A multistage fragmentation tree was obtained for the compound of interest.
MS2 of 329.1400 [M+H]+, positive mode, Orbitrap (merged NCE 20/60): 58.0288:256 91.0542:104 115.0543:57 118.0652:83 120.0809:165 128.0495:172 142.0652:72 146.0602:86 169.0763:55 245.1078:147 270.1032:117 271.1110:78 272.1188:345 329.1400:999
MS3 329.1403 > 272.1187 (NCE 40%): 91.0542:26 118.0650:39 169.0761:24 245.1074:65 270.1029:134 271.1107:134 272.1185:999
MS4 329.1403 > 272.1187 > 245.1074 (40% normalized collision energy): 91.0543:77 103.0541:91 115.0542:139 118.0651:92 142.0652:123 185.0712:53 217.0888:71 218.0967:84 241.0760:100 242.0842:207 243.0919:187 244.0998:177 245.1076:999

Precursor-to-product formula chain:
C20H17N4O+ -(C2H3NO)-> C18H14N3+ -(CHN)-> C17H13N2+
Q: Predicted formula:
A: C20H16N4O
Q: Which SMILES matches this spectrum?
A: CNC(=O)c1ccc(-c2cnc3cnc(-c4ccccc4)cn23)cc1
Q: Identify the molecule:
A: AZ32
